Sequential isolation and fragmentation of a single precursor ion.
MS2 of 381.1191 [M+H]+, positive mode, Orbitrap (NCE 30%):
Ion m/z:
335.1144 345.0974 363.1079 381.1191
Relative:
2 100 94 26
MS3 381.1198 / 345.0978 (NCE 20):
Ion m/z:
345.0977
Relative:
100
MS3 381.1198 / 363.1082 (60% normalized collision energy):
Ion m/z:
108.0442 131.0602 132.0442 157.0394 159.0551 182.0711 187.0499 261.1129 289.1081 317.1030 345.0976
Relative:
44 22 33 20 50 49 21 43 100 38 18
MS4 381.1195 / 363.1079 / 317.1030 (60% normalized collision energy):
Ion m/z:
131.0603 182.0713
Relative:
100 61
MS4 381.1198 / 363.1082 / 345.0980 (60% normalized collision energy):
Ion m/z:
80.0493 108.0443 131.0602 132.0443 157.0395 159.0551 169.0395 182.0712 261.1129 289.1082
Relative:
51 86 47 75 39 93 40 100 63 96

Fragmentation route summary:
C19H17N4O5+, minus H4O2 gives C19H13N4O3+
C19H17N4O5+, minus H2O gives C19H15N4O4+, minus CH2O2 gives C18H13N4O2+
C19H17N4O5+, minus H2O gives C19H15N4O4+, minus H2O gives C19H13N4O3+
{"formula": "C19H16N4O5", "smiles": "O=C(O)Cc1ccc(Nc2nccc(Nc3ccc(O)c(C(=O)O)c3)n2)cc1"}
